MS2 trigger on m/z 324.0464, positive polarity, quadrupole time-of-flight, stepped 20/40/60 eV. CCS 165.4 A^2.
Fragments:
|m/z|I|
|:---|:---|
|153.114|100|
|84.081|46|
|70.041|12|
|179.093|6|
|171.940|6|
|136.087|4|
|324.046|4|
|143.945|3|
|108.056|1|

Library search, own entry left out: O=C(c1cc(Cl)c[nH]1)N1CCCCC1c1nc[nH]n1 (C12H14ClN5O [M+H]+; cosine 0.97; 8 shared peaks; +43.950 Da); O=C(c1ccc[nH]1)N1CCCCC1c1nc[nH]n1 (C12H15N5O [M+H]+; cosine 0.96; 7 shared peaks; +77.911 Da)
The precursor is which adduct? [M+H]+
What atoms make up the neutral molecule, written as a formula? C12H14BrN5O
What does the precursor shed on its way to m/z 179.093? C4H4BrN
Please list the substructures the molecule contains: amide; piperidine; aryl bromide
Structure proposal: O=C(c1cc(Br)c[nH]1)N1CCCCC1c1nc[nH]n1
